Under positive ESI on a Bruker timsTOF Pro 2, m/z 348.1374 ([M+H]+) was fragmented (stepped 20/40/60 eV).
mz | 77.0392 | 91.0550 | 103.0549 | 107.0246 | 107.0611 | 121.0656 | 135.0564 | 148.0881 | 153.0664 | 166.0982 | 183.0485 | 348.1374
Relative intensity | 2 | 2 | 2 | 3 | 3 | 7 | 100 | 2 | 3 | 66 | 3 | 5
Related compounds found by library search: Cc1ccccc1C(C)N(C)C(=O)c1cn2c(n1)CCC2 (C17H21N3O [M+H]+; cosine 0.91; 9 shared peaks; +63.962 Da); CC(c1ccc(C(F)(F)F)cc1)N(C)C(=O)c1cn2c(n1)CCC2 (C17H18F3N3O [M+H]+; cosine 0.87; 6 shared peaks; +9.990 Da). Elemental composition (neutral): C17H21N3O3S. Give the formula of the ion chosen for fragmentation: C17H22N3O3S+. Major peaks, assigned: 166.0982 C8H12N3O+; 135.0564 C7H7N2O+; 107.0611 C6H7N2+; 107.0246 C5H3N2O+. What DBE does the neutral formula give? 9. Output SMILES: CC(c1ccc(S(C)(=O)=O)cc1)N(C)C(=O)c1cn2c(n1)CCC2.
